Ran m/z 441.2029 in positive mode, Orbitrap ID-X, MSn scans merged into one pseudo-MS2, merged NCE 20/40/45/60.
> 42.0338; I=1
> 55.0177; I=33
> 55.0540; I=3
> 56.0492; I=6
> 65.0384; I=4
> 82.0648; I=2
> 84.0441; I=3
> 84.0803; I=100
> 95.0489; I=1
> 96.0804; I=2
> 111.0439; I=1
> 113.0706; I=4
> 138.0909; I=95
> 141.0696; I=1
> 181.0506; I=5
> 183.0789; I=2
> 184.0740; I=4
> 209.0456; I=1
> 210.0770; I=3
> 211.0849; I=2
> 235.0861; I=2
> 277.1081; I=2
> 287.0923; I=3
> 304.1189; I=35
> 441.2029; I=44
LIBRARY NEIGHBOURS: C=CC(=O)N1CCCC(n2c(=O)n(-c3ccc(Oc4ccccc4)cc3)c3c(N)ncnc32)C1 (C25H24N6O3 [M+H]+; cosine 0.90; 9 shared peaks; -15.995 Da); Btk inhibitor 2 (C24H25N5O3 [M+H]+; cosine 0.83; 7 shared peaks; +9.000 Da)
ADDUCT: [M+H]+
NEUTRAL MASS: 440.1961
FORMULA: C25H24N6O2
PRECURSOR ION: C25H25N6O2+
FRAGMENTS: 304.1189 C17H14N5O+; 138.0909 C8H12NO+; 84.0803 C5H10N+
DIAGNOSTIC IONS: 84.0803 = tetrahydropyridinium (piperidine type)
CLASS: Benzenoids > Benzene and substituted derivatives > Diphenylethers
SMILES: C=CC(=O)N1CCCC(n2nc(-c3ccc(Oc4ccccc4)cc3)c3c(N)ncnc32)C1
NAME: Ibrutinib
